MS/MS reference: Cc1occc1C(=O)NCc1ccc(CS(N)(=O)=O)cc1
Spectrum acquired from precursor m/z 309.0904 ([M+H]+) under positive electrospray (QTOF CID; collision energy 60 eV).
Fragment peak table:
77.0388 (8, C6H5+), 78.0465 (26, C6H6+), 91.0546 (14, C7H7+), 103.0545 (30, C8H7+), 104.0621 (84, C8H8+), 109.0287 (100, C6H5O2+)
